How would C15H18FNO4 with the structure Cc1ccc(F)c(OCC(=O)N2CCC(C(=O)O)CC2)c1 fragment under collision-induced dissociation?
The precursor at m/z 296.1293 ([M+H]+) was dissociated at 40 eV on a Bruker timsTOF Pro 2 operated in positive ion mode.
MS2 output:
over 30%: 128.0712	126.0919	114.0554	82.0652. 5 to 30%: 142.0867	139.0559	112.0757	111.0612	109.0453	91.0545	84.0809. up to 5%: 130.0867	101.0474	99.0443	86.0603	86.0361.
